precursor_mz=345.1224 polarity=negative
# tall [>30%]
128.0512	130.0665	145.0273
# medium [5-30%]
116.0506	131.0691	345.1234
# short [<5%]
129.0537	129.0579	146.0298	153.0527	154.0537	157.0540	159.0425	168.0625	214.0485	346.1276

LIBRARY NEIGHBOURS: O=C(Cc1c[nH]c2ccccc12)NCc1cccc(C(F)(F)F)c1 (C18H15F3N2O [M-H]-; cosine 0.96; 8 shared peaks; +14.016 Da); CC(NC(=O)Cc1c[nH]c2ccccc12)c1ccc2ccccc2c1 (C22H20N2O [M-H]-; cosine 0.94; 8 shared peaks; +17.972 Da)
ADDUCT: [M-H]-
FORMULA: C19H17F3N2O
GROUPS: amide; benzene ring; indole; trifluoromethyl
SMILES: CC(NC(=O)Cc1c[nH]c2ccccc12)c1ccc(C(F)(F)F)cc1
NAME: 2-(1H-indol-3-yl)-N-[(1S)-1-[4-(trifluoromethyl)phenyl]ethyl]acetamide
INSTRUMENT: Bruker timsTOF Pro 2
COLLISION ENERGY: 40 eV
CCS: 178.6
